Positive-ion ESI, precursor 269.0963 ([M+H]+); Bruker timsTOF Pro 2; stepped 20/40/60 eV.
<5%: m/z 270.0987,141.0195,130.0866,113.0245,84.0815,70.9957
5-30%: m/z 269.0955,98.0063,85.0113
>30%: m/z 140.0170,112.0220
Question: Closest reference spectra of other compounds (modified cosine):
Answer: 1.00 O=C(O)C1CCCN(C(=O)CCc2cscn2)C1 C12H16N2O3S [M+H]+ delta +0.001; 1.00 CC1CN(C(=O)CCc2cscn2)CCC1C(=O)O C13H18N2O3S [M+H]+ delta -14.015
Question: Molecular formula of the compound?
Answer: C12H16N2O3S
Question: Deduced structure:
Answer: C(=O)(O)C1(C)CCN(C(=O)CCc2cscn2)C1
